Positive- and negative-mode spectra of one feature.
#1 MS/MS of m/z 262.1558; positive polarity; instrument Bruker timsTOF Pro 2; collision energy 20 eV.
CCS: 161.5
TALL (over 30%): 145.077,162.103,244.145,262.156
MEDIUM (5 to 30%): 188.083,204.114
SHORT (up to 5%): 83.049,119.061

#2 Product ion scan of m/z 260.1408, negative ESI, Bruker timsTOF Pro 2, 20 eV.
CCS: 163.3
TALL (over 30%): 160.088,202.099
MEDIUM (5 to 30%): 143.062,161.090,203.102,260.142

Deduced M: 261.1485 from 262.1558 as [M+H]+; 261.1481 from 260.1408 as [M-H]-.
Q: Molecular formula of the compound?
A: C14H19N3O2
Q: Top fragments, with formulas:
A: from the [M-H]- precursor, 202.099 C11H12N3O-, 160.088 C9H10N3-, 143.062 C9H7N2-
Q: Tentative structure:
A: CC(NC(=O)CC(C)(C)O)c1nc2ccccc2[nH]1
